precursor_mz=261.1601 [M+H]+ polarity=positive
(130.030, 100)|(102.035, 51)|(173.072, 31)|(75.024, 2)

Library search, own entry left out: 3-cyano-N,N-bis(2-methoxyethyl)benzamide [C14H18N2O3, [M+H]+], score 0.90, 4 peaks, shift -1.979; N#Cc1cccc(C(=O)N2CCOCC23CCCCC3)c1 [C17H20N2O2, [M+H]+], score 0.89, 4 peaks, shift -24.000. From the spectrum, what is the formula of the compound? C15H20N2O2. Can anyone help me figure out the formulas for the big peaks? 173.072 C10H9N2O+; 130.030 C8H4NO+; 102.035 C7H4N+. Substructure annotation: amide, methoxy, nitrile, benzene ring. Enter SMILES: COCCN(CC(C)C)C(=O)c1cccc(C#N)c1. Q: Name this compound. 3-cyano-N-(2-methoxyethyl)-N-(2-methylpropyl)benzamide. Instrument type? Bruker timsTOF Pro 2. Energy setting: 40 eV. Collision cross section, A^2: 163.3.
